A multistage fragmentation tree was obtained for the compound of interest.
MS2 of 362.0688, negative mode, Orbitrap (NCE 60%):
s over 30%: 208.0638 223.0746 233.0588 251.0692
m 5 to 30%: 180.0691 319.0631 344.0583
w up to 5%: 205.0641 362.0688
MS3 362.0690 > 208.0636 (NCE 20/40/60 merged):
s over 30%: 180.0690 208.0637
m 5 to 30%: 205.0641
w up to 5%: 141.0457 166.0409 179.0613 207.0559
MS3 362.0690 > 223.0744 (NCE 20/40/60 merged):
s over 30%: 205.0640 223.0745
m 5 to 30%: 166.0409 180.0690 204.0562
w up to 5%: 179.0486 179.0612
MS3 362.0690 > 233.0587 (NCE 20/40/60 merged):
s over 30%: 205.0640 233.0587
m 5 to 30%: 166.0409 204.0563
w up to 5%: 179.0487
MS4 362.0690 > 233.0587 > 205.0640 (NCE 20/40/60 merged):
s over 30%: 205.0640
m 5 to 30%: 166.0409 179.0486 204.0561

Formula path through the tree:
C20H13ClN3O2- -(C7H4ClO)-> C13H9N3O-
C20H13ClN3O2- -(C6H6ClO)-> C14H7N3O- -(CO)-> C13H7N3-
adduct	[M-H]-
formula	C20H14ClN3O2
class	Organoheterocyclic compounds > Benzimidazoles > Phenylbenzimidazoles
smiles	NC(=O)c1ccc2nc(-c3ccc(Oc4ccc(Cl)cc4)cc3)[nH]c2c1
